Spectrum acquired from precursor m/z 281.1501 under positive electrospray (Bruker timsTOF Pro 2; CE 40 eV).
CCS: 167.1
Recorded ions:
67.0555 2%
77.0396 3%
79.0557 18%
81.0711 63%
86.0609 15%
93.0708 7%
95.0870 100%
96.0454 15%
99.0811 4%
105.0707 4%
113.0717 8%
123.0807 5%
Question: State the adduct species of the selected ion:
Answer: [M+H]+
Question: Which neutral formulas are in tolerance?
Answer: C14H26ClFS (+0.2 ppm), C14H20N2O4 (+1.8 ppm), C15H16N6 (-2.9 ppm), C13H23F2O2P (+8.7 ppm), C14H21ClN4 (-9.5 ppm); 18 CHNOPSFCl formulas within 10 ppm
Question: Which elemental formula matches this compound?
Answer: C14H20N2O4
Question: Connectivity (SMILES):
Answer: Cc1noc(C)c1NC(=O)CC1CCC(C(=O)O)CC1
